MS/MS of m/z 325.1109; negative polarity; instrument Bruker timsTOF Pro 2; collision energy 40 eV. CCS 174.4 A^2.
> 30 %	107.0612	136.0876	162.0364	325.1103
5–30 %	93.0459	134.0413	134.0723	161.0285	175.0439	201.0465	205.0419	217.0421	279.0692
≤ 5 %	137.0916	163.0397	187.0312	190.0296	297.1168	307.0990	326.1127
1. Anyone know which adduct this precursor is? [M-H]-
2. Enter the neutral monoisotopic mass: 326.1179
3. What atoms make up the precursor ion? C17H14FN4O2-
4. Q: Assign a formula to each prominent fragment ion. 205.0419 C10H6FN2O2-; 162.0364 C9H5FNO-; 136.0876 C7H10N3-; 107.0612 C6H7N2-; 93.0459 C5H5N2-
5. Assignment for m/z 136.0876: C7H10N3-
6. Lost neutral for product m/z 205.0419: C7H8N2
7. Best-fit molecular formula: C17H15FN4O2
8. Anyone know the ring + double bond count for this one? 12
9. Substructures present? amide, benzene ring, pyridine, pyrrolidine, imidazole, aryl fluoride
10. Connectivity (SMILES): O=C(c1cc2cc(F)ccc2nc1O)N1CCC(c2ncc[nH]2)C1
11. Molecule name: 6-fluoro-3-[3-(1H-imidazol-2-yl)pyrrolidine-1-carbonyl]quinolin-2-ol
